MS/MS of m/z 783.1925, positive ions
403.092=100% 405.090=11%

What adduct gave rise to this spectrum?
[2M+Na]+
Theoretical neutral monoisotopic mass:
380.1018
Give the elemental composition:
C15H19F3N2O4S
Instrument:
Bruker timsTOF Pro 2
Which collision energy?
40 eV
Collision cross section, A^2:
271.2
